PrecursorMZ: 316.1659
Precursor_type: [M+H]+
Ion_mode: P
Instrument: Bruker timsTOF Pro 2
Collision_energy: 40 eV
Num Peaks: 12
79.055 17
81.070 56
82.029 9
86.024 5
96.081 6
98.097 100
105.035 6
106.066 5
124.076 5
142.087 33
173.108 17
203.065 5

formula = C17H21N3O3
smiles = Cc1noc(-c2ccccc2)c1NC(=O)N1CC(C)CC(O)C1
